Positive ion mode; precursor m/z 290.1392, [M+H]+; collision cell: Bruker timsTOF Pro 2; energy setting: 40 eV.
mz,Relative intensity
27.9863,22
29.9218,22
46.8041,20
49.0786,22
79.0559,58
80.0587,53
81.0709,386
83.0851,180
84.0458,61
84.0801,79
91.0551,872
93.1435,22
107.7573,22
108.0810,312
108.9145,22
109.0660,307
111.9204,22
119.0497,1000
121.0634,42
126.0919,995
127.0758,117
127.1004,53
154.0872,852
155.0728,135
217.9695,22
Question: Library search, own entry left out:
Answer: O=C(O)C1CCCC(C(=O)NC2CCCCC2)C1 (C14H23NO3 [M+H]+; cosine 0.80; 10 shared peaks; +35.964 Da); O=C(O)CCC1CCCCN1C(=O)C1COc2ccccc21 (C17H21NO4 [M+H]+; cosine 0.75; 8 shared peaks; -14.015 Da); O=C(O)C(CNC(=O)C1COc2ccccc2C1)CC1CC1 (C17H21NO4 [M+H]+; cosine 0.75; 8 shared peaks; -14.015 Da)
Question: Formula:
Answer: C16H19NO4
Question: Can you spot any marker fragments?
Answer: 91.0551 = benzyl/tropylium
Question: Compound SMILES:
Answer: O=C(O)C1CCCCC1C(=O)NC1COc2ccccc21
Question: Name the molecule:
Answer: 2-[(2,3-dihydro-1-benzofuran-3-yl)carbamoyl]cyclohexane-1-carboxylic acid
